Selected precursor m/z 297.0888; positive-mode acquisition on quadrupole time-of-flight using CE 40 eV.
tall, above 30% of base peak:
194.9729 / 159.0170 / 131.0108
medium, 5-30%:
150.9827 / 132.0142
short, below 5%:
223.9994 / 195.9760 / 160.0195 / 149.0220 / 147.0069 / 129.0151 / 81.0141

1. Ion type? [M+H]+
2. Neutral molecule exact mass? 296.0806
3. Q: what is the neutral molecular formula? C11H15F3N2O2S
4. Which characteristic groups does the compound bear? primary amine; sulfonamide; benzene ring; aryl fluoride
5. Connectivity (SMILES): CCCC(N)CNS(=O)(=O)c1cc(F)c(F)c(F)c1
